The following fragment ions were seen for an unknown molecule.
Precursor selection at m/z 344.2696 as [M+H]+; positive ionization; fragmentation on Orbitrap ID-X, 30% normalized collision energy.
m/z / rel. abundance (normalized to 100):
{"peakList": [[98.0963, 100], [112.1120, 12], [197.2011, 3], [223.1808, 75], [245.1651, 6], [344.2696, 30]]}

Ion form [M+H]+; neutral M computed as 344.2696 - 1.0073 = 343.2623.
The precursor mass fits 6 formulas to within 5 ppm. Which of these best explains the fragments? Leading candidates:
C21H33N3O -0.1 ppm, 100%
C18H34FN3O2 -3.4 ppm, 97%
C14H30FN9 +4.4 ppm, 58%
Of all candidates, C21H33N3O explains the product ions best (-0.1 ppm, RDBE 7).
Assign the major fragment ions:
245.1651 C15H21N2O+, loss of C6H13N
223.1808 C13H23N2O+, loss of C8H11N
112.1120 C7H14N+, loss of C14H20N2O
98.0963 C6H12N+, loss of C15H22N2O
Pieces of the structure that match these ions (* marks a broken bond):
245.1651 *CC1CCN(C(=O)Nc2cccc(C)c2C)CC1
223.1808 *C(=O)N1CCC(CN2CCCC(C)C2)CC1
112.1120 *CN1CCCC(C)C1
98.0963 *N1CCCC(C)C1
Result: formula C21H33N3O, SMILES Cc1cccc(NC(=O)N2CCC(CN3CCCC(C)C3)CC2)c1C
